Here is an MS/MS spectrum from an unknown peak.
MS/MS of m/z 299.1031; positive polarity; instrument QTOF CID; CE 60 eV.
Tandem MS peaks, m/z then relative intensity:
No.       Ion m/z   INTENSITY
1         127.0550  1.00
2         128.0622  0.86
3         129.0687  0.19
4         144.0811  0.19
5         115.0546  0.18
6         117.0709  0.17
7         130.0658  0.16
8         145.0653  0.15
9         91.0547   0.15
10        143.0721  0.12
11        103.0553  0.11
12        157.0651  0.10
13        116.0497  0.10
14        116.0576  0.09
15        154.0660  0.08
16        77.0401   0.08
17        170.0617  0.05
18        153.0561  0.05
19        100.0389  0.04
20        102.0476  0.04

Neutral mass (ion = [M+H]+): 299.1031 - 1.0073 = 298.0958 Da.
At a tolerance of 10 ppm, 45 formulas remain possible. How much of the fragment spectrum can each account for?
C16H14N2O4 +1.6 ppm, 95%
C10H15N6O3P +5.0 ppm, 95%
C9H11FN8O3 +6.7 ppm, 95%
C14H11FN6O -6.8 ppm, 94%
Fragment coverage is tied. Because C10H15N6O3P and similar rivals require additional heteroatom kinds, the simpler C16H14N2O4 is chosen (+1.6 ppm; RDBE 11).
Going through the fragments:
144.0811 C10H10N+, loss of C6H5NO4
128.0622 C10H8+, loss of C6H7N2O4
127.0550 C10H7+, loss of C6H8N2O4
117.0709 C9H9+, loss of C7H6N2O4
115.0546 C9H7+, loss of C7H8N2O4
Fragment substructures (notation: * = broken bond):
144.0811 *Nc1ccc(*)c2ccccc12
128.0622 *c1ccc(*)c2ccccc12
127.0550 *c1ccc(*)c2ccccc12
Matched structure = N-(4-hydroxynaphthalen-1-yl)-2-[(5-methyl-1,2-oxazol-3-yl)oxy]acetamide, C16H14N2O4, Cc1cc(OCC(=O)Nc2ccc(O)c3ccccc23)no1
